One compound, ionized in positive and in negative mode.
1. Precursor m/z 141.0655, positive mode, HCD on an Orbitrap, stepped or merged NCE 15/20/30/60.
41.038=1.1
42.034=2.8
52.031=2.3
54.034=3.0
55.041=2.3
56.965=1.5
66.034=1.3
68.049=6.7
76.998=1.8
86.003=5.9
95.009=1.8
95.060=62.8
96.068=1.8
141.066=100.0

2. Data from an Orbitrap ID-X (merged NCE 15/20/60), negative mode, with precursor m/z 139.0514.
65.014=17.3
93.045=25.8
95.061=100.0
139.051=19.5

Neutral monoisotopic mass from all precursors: 140.0582 from 141.0655 as [M+H]+, 140.0587 from 139.0514 as [M-H]-.
What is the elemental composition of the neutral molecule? C6H8N2O2
Which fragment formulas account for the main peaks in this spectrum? from the [M+H]+ precursor, 95.060 C5H7N2+
Q: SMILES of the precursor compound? Cn1nccc1CC(=O)O
